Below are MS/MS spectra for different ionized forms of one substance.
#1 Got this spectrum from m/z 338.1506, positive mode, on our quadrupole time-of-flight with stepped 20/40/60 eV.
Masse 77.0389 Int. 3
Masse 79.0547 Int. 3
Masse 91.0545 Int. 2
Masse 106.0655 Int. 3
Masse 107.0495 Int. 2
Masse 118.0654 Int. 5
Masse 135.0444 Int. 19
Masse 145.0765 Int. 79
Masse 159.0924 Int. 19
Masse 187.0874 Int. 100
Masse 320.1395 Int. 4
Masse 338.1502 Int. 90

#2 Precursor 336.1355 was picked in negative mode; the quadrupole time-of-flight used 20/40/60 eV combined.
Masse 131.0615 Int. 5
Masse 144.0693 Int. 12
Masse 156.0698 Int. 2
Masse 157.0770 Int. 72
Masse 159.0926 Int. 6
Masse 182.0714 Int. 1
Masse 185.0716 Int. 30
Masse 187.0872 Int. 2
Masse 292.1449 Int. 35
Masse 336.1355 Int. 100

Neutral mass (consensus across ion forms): 337.1433 from 338.1506 as [M+H]+; 337.1428 from 336.1355 as [M-H]-
What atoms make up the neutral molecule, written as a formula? C19H19N3O3
Peak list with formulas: from the [M+H]+ precursor, 187.0874 C11H11N2O+, 159.0924 C10H11N2+, 145.0765 C9H9N2+, 135.0444 C8H7O2+, 118.0654 C8H8N+
Inferred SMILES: c1ccc2[nH]c(CCC(=O)NCc3cccc(C(=O)O)c3)nc2c1C
